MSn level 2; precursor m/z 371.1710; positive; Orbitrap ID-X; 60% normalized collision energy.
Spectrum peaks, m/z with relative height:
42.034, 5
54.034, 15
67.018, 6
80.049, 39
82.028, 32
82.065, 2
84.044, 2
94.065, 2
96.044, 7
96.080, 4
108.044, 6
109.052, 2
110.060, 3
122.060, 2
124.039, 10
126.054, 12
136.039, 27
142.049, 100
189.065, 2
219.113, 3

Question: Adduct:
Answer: [M+H]+
Question: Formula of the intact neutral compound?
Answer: C19H22N4O4
Question: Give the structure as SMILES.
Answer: C12(CCN(C(=O)c3ccn(C)c(=O)c3)C1)CN(C(=O)c1nc(C)oc1C)C2
